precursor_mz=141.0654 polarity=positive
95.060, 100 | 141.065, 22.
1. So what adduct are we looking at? [M+H]+
2. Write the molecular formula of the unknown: C6H8N2O2
3. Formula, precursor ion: C6H9N2O2+
4. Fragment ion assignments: 95.060 C5H7N2+
5. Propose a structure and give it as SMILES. Cc1cnn(CC(=O)O)c1
6. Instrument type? Orbitrap ID-X
7. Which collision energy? 20% (normalized)
